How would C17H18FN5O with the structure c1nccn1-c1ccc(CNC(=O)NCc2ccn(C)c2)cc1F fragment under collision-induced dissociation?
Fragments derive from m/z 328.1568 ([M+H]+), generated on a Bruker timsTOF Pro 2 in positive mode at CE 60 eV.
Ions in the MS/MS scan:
strong (>30%): 176.0749 [C10H9FN2+]
medium (5-30%): 148.0562 218.0729 [C11H9FN3O+] 156.0686 175.0671 [C10H8FN2+] 162.0593 [C9H7FN2+]
weak (<5%): 155.0608 [C10H7N2+] 128.0497 [C9H6N+] 163.0668 [C9H8FN2+] 135.0483 [C8H6FN+] 122.0492 108.0374 [C7H5F+] 129.0555 94.0657 [C6H8N+] 107.0297 [C7H4F+] 190.0781 [C10H9FN3+]
CCS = 191.1
